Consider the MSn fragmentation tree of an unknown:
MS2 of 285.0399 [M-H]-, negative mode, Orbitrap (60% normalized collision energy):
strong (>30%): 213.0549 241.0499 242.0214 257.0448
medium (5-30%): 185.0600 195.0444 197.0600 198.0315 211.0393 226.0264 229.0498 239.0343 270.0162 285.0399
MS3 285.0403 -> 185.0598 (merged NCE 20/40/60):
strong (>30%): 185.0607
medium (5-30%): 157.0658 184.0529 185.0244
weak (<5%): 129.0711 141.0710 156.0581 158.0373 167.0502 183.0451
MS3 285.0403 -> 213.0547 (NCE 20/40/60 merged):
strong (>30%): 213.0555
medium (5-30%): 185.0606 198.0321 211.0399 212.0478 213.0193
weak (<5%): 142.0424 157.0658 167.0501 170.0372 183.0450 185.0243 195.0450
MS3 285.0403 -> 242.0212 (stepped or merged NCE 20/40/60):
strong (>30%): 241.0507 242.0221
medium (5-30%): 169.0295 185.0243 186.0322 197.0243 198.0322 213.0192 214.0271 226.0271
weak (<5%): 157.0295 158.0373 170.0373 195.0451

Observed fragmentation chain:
C15H9O6- -(C2O3)-> C13H9O3-
C15H9O6- -(C2H3O)-> C13H6O5-
formula	C15H10O6
np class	Polyketides; Polycyclic aromatic polyketides
smiles	c1(O)cc2c(c(O)c1C)C(=O)c1ccc(O)c(O)c1C2=O
name	3-hydroxymorindone
main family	Rubiaceae
